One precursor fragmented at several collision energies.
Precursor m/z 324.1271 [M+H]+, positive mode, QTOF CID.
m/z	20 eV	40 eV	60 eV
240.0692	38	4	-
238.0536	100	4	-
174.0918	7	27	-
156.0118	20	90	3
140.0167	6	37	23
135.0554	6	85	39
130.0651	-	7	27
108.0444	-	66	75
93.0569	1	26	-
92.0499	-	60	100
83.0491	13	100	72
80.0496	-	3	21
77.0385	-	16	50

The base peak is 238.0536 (C11H12NO3S+) when the collision energy is low and 92.0499 (C6H6N+) when it is high.
- Which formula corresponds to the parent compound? C16H21NO4S
- Molecular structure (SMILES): CC1CC1C(=O)Nc1ccc(S(=O)(=O)CC2CCCO2)cc1
